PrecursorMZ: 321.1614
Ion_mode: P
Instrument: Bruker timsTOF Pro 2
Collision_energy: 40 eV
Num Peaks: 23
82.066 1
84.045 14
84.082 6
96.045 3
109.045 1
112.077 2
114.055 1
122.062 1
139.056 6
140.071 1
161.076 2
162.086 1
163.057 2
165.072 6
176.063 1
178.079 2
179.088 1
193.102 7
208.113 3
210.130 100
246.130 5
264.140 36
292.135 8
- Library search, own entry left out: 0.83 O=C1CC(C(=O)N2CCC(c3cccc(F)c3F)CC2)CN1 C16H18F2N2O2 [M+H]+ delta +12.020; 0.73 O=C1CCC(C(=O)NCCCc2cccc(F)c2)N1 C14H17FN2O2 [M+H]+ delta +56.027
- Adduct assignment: [M+H]+
- Possible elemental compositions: C17H21FN2O3 (+1.6 ppm), C17H21F5 (-6.9 ppm), C15H21ClN6 (+7.8 ppm), C15H20F4N2O (+9.2 ppm); 34 CHNOPSFCl formulas within 10 ppm
- Formula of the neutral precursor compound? C17H21FN2O3
- What's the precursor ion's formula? C17H22FN2O3+
- Fragment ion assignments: 292.135 C16H19FNO3+, 264.140 C15H19FNO2+, 210.130 C12H17FNO+, 193.102 C12H14FO+, 84.045 C4H6NO+
- Substructure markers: 84.082 = tetrahydropyridinium (piperidine type)
- Which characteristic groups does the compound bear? amide; lactam; methoxy; benzene ring; piperidine; aryl fluoride
- Name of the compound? 4-[4-(2-fluoro-3-methoxyphenyl)piperidine-1-carbonyl]pyrrolidin-2-one
- Annotation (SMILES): COc1cccc(C2CCN(C(=O)C3CNC(=O)C3)CC2)c1F
